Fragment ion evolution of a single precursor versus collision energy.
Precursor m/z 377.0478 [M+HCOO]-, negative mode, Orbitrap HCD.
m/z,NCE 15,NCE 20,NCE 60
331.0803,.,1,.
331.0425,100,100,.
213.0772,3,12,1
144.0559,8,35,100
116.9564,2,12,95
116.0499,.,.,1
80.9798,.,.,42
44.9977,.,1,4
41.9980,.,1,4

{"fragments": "331.0425 C15H12ClN4OS-, 213.0772 C11H9N4O-, 80.9798 C4HS-", "formula": "C15H13ClN4OS", "smiles": "O=C(NCCn1ccc(-c2ccncc2)n1)c1ccc(Cl)s1"}
